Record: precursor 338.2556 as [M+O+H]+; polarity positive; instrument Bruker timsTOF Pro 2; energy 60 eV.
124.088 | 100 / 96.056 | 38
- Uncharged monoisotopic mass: 321.2529
- Formulas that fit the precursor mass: C17H31N5O (+1.7 ppm), C15H36N3O2P (-3.4 ppm), C16H36ClN3O (-4.0 ppm), C16H35NO5 (+5.9 ppm); 6 CHNOPSFCl formulas within 10 ppm
- Determine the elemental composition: C17H31N5O
- Precursor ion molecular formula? C17H32N5O2+
- Peak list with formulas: 124.088 C6H10N3+; 96.056 C4H6N3+
- Proposed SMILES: CCn1nc(C)c(CN2CCCC2CN2CC(C)OC(C)C2)n1
